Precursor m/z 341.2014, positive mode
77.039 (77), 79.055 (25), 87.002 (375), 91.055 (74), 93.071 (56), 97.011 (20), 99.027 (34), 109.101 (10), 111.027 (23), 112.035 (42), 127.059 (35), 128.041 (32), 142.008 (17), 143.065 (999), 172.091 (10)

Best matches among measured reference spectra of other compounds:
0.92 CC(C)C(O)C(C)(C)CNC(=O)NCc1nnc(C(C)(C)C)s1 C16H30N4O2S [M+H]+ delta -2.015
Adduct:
[M+H]+
Formula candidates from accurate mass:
C11H23F3N8O (-1.7 ppm), C16H28N4O2S (+2.4 ppm), C13H24N8O3 (-8.9 ppm); 34 CHNOPSFCl formulas within 10 ppm
Identify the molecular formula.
C16H28N4O2S
Any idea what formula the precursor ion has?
C16H29N4O2S+
Anyone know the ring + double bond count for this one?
5
Candidate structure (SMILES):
CC1CC(CNC(=O)NCc2nnc(C(C)(C)C)s2)CC(C)O1
Which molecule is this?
3-[(5-tert-butyl-1,3,4-thiadiazol-2-yl)methyl]-1-[(2,6-dimethyloxan-4-yl)methyl]urea
Which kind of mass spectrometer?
Bruker timsTOF Pro 2
Collision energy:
60 eV
CCS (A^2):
193.3
